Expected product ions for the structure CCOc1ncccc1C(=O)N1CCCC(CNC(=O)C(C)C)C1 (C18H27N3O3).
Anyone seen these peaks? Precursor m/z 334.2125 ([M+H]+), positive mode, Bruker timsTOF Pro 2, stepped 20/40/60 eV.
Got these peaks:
122.0241; 100 | 150.0555; 68 | 219.1135; 41 | 334.2126; 37 | 94.0288; 30 | 264.1711; 14 | 98.0967; 13 | 306.1812; 10 | 288.1704; 8 | 236.1398; 8 | 167.1548; 7 | 247.1441; 7 | 185.1654; 6 | 124.0385; 6 | 205.0974; 4 | 96.0810; 3 | 78.0338; 3 | 80.0497; 3 | 66.0339; 3 | 84.0807; 2
